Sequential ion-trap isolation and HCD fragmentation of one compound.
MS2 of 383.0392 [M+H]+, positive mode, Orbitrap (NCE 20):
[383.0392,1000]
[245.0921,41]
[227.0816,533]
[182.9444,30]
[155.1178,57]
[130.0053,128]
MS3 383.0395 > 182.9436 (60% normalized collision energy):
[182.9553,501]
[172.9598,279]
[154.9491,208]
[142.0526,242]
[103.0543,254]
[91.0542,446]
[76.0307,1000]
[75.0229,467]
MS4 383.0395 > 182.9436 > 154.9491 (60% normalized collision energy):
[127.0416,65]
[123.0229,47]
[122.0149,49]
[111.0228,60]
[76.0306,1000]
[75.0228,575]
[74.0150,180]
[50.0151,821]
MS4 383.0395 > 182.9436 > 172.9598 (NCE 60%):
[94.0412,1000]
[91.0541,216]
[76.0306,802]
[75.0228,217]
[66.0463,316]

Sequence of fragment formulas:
C19H16BrN2O2+ -(C12H12N2O)-> C7H4BrO+ -(CO)-> C6H4Br+
Give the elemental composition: C19H15BrN2O2. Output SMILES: O=C(c1cccc(Br)c1)c1cn(-c2cccc(C)c2)nc1C(C)=O. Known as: 1-[4-(3-bromobenzoyl)-1-(3-methylphenyl)-1H-pyrazol-3-yl]ethanone.
